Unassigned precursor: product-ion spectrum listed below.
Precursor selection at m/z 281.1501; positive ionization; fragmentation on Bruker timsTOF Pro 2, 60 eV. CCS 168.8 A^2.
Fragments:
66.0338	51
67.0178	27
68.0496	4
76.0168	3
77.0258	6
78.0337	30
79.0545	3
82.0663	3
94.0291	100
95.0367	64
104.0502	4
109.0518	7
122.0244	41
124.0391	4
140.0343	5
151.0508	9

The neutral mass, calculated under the [M+H]+ assumption, is 281.1501 - 1.0073 = 280.1428 Da.
Candidates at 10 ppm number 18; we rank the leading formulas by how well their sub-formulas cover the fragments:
C14H20N2O4 +1.8 ppm, 100%
C12H17FN6O -7.0 ppm, 86%
C15H16N6 -2.9 ppm, 83%
C14H21ClN4 -9.5 ppm, 83%
The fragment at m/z 122.0244 argues against C12H17FN6O, since only C14H20N2O4 gives a fit, namely C6H4NO2+.
Fragment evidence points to C14H20N2O4; deviation +1.8 ppm, 6 rings plus double bonds.
Annotated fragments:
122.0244 C6H4NO2+, loss of C8H17NO2
95.0367 C5H5NO+, loss of C9H16NO3
94.0291 C5H4NO+, loss of C9H17NO3
78.0337 C5H4N+, loss of C9H17NO4
66.0338 C4H4N+, loss of C10H17NO4
Parts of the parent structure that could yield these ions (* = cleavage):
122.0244 *C(=O)c1cc[nH]c(=O)c1
95.0367 *c1cc[nH]c(=O)c1
94.0291 *c1cc[nH]c(=O)c1
Confirmed: CC(C)OCC1CN(C(=O)c2cc[nH]c(=O)c2)CCO1 (C14H20N2O4).
No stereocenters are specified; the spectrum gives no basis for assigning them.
